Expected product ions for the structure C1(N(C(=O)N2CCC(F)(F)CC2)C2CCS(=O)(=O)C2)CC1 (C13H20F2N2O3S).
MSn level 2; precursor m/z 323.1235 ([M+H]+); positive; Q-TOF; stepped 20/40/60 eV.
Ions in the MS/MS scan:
m/z: 323.124 202.054 148.058 128.051 85.046 77.021 76.020
Rel. Int.: 0.05 0.06 1.00 0.09 0.08 0.03 0.02
assignment: [C13H21F2N2O3S+] [C8H12NO3S+] [C6H8F2NO+] - [C5H6F+] [C3H3F2+] -
